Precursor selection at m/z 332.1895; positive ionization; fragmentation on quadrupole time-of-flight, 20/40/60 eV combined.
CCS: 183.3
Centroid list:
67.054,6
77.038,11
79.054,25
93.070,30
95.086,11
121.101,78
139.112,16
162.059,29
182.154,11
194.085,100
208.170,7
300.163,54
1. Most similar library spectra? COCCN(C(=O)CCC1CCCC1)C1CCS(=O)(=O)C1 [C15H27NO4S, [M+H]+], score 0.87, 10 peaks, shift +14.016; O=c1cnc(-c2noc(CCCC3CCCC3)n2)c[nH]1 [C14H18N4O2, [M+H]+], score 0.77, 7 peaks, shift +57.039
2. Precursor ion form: [M+H]+
3. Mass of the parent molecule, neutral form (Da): 331.1817
4. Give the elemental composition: C16H29NO4S
5. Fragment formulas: 300.163 C15H26NO3S+; 194.085 C7H16NO3S+; 121.101 C9H13+
6. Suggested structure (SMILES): COCCN(C(=O)CCC1CCCCC1)C1CCS(=O)(=O)C1
